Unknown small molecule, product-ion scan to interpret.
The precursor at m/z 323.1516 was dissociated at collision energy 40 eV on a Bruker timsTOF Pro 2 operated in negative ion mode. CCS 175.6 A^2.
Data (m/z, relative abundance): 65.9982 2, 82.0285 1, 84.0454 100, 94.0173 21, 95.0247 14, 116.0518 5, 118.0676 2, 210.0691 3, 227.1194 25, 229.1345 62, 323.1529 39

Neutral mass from [M-H]-: 323.1516 + 1.0073 = 324.1589 Da.
34 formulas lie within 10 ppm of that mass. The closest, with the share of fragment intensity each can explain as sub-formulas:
C18H20N4O2 +0.8 ppm, 100%
C15H21FN4O3 -2.8 ppm, 100%
C13H21ClN8 +3.4 ppm, 100%
C16H25N2O3P -4.3 ppm, 100%
Explained-intensity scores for C18H20N4O2 and C13H21ClN8 are indistinguishable; the molecular formula is C18H20N4O2 (+0.8 ppm, RDBE 11).
Working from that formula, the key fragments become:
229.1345 C14H17N2O-, loss of C4H2N2O
227.1194 C14H15N2O-, loss of C4H4N2O
95.0247 C4H3N2O-, loss of C14H16N2O
94.0173 C4H2N2O-, loss of C14H17N2O
84.0454 C4H6NO-, loss of C14H13N3O
The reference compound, O=C1CCCN1CCC1CN(C(=O)c2cn[nH]c2)c2ccccc21, has the formula C18H20N4O2.
